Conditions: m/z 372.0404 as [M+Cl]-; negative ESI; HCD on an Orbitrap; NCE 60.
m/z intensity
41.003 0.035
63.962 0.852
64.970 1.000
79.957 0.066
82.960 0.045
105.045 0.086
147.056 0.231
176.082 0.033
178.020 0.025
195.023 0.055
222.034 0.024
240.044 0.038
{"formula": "C12H14F3N3O3S", "precursor_ion": "C12H14ClF3N3O3S-", "groups": "sulfonamide; furan; pyrazole; trifluoromethyl", "smiles": "Cn1nccc1-c1ccc(CNS(=O)(=O)CCC(F)(F)F)o1"}
